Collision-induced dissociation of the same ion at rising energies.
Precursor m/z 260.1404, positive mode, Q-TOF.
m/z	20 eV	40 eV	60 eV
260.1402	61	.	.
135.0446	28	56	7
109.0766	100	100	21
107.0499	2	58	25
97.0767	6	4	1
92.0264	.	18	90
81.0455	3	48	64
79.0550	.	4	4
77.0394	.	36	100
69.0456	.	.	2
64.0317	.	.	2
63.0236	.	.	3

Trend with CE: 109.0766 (C6H9N2+) dominant early, 77.0394 (C6H5+) dominant late.
Q: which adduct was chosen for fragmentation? [M+H]+
Q: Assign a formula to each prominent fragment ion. 135.0446 C8H7O2+; 109.0766 C6H9N2+; 107.0499 C7H7O+; 81.0455 C4H5N2+; 77.0394 C6H5+
What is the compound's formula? C14H17N3O2
Inferred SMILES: c1(C(=O)NCc2nccn2CC)cccc(OC)c1
